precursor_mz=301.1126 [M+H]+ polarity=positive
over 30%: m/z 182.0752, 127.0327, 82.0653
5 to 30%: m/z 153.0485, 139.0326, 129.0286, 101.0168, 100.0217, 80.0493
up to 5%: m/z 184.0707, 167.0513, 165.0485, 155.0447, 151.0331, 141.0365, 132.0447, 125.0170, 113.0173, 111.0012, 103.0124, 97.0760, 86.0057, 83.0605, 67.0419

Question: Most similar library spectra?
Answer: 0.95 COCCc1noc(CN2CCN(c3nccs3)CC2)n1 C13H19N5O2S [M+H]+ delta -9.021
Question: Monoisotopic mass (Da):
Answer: 300.1045
Question: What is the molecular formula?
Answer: C15H16N4OS
Question: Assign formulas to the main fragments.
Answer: 182.0752 C8H12N3S+, 127.0327 C5H7N2S+, 82.0653 C5H8N+
Question: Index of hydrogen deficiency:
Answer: 10
Question: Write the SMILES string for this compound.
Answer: c1ccc2oc(CN3CCN(c4nccs4)CC3)nc2c1
Question: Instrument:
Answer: Bruker timsTOF Pro 2
Question: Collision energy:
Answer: 40 eV
Question: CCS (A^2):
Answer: 170.9
